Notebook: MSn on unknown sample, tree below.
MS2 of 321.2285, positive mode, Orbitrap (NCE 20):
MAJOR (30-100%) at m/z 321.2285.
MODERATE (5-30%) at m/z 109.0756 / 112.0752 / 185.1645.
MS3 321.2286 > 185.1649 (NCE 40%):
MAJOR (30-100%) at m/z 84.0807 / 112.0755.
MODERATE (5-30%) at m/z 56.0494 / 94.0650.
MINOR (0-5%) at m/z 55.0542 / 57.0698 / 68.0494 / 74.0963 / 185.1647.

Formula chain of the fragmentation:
C17H29N4O2+ -(C7H8N2O)-> C10H21N2O+
- Adduct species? [M+H]+
- Which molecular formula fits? C17H28N4O2
- SMILES: C1CC(C(=O)NCC(C)C)CCN1C(=O)Cc1c(C)n[nH]c1C
